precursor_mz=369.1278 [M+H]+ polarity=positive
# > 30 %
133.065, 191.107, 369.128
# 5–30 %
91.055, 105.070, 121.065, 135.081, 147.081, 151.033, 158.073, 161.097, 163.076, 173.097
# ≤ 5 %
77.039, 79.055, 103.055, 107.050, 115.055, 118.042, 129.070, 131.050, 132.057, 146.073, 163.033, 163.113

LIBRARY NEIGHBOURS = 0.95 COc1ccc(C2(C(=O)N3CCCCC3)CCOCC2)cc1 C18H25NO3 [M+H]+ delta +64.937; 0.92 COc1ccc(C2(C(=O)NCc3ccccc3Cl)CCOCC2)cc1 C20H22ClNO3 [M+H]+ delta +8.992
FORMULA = C20H20N2O3S
SMILES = COc1ccc(C2(C(=O)Nc3nc4ccccc4s3)CCOCC2)cc1
INSTRUMENT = Bruker timsTOF Pro 2
COLLISION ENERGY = 20/40/60 eV combined
CCS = 190.6
